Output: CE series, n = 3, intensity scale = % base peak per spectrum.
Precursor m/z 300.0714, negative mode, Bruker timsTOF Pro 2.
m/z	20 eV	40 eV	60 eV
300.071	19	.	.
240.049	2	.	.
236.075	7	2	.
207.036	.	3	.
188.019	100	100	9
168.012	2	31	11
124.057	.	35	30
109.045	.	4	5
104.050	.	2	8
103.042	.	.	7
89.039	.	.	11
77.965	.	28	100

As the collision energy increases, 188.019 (C7H7FNO2S-) gives way to 77.965 (NO2S-) as the dominant ion.
Adduct	[M-H]-
Formula	C13H16FNO4S
Smiles	Cc1ccc(F)c(S(=O)(=O)NC2(CC(=O)O)CCC2)c1
Name	2-[1-(2-fluoro-5-methylbenzenesulfonamido)cyclobutyl]acetic acid
